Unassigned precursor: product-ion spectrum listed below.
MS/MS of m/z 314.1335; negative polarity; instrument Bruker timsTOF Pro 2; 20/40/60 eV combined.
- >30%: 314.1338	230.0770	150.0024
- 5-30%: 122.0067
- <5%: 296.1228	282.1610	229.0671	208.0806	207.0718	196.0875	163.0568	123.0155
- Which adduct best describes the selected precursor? [M-H]-
- Mass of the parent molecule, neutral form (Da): 315.1405
- Calculated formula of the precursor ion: C17H20N3OS-
- For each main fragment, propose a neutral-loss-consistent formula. 230.0770 C12H12N3S-, 207.0718 C11H13NOS-, 150.0024 C7H4NOS-, 123.0155 C6H5NS-, 122.0067 C6H4NS-
- Fragment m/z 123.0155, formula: C6H5NS-
- Which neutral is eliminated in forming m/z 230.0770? C5H8O
- Provide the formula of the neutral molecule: C17H21N3OS
- Equivalents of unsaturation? 9
- Which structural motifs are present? amide; benzene ring; pyrimidine
- Annotated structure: CCC(C)C(=O)Nc1ccc(Sc2nc(C)cc(C)n2)cc1
